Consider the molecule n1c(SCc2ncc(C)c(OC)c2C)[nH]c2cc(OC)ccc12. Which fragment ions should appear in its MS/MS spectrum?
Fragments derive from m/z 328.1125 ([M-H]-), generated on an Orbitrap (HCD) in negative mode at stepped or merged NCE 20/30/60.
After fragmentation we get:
179.0283 100 C8H7N2OS-
162.9971 76 C7H3N2OS-
164.0049 58 C7H4N2OS-
178.0204 28 C8H6N2OS-
328.1126 12 C17H18N3O2S-
57.9753 7
